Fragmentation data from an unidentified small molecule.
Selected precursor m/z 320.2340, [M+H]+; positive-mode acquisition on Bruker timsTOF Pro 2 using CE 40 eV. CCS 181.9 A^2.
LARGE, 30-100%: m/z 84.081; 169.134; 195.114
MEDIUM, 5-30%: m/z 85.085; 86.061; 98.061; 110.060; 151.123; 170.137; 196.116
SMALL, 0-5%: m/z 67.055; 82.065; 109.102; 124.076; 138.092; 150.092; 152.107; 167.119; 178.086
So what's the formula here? C18H29N3O2
Translate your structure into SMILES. O=C(NCC1CC2CCC1C2)N1CCCC(N2CCCC2=O)C1
